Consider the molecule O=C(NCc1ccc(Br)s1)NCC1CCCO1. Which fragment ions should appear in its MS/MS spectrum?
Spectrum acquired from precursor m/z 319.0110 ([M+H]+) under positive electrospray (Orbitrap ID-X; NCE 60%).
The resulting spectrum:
peak_mz: 41.039,43.018,55.054,56.049,57.033,57.070,67.054,84.081,85.065,96.003,102.091,174.921
I: 0.022,0.183,0.030,0.144,0.023,0.212,0.347,0.118,0.485,0.362,0.181,1.000
label: C3H5+,C2H3O+,C4H7+,C3H6N+,C3H5O+,C4H9+,C5H7+,C5H10N+,C5H9O+,C5H4S+,C5H12NO+,C5H4BrS+
